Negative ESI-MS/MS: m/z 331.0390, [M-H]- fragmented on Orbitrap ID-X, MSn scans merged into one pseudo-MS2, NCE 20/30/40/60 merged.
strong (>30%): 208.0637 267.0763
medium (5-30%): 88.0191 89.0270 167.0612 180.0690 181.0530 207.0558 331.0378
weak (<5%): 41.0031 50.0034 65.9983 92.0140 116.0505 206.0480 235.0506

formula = C15H12N2O5S
fragments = 89.0270 C6H3N-; 88.0191 C6H2N-
smiles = COC(=O)C(C#N)=Cc1ccc(-c2ccc(S(N)(=O)=O)cc2)o1
